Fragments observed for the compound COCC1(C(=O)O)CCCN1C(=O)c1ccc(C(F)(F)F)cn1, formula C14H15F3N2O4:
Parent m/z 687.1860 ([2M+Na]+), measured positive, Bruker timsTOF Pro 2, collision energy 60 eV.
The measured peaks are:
idx;peak_mz;Abundance;assignment
1;114.090;3;C6H12NO+
2;136.074;100;C6H11NNaO+
3;214.009;5;
CCS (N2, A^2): 246.8
